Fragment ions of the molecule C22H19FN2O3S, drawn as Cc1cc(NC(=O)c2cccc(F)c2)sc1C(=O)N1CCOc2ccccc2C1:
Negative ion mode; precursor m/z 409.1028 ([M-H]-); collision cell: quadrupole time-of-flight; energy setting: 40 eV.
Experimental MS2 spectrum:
strong (>30%): 234.0397 303.0617
medium (5-30%): 409.1044
weak (<5%): 111.0147 148.0772 260.0554
